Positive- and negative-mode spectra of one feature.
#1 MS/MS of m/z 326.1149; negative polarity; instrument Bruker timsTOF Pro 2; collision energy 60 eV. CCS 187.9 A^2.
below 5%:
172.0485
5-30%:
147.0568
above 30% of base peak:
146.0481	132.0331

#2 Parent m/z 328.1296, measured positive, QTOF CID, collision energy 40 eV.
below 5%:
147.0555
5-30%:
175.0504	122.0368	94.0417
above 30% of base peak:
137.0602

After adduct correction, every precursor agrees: 327.1222 from 326.1149 as [M-H]-, 327.1223 from 328.1296 as [M+H]+.
Formula	C17H17N3O4
Fragments	from the [M+H]+ precursor, 175.0504 C9H7N2O2+; 147.0555 C8H7N2O+; 137.0602 C8H9O2+
Smiles	COc1ccc(CNC(=O)c2ccc3c(c2)[nH]c(=O)n3C)cc1O
